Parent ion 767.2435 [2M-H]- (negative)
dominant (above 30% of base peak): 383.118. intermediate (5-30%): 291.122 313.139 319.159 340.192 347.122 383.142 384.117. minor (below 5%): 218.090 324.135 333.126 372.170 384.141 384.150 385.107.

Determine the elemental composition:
C19H20N4O3S
Which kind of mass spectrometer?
Bruker timsTOF Pro 2
Energy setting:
20/40/60 eV combined
CCS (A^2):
263.0
